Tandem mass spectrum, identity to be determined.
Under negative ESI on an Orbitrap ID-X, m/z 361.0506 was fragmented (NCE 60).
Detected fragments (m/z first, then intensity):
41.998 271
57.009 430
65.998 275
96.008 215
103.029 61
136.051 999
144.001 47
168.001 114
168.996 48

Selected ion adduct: [M-H]-. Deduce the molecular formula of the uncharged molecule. C16H12ClFN4O3. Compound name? N'-[1-(3-chloro-4-fluorophenyl)-2,5-dioxopyrrolidin-3-yl]pyridine-4-carbohydrazide. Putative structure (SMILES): O=C(NNC1CC(=O)N(c2ccc(F)c(Cl)c2)C1=O)c1ccncc1.
